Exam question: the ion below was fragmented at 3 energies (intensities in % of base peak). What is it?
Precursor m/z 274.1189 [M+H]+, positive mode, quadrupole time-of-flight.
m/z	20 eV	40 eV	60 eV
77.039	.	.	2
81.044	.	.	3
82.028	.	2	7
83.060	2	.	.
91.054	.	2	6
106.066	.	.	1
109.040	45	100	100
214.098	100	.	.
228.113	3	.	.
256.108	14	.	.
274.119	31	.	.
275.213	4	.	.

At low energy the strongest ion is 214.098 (C12H12N3O+), but at high energy 109.040 (C5H5N2O+) outgrows it.
fragments: 256.108 C14H14N3O2+; 214.098 C12H12N3O+; 109.040 C5H5N2O+
formula: C14H15N3O3
smiles: c1cc(CCC(=O)O)ccc1NC(=O)c1cnn(C)c1
